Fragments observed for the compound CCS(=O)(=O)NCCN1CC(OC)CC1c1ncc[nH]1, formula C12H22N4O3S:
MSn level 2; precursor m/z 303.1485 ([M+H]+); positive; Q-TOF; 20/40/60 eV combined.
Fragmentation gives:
+++, > 30 %: 203.085 [C8H15N2O2S+]	235.112 [C9H19N2O3S+]
++, 5–30 %: 81.057 [C5H7N+]	94.066 [C6H8N+]	136.043 [C4H10NO2S+]	303.148 [C12H23N4O3S+]
+, ≤ 5 %: 68.050 [C4H6N+]	69.046 [C3H5N2+]	100.076 [C5H10NO+]
Collision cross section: 165.2
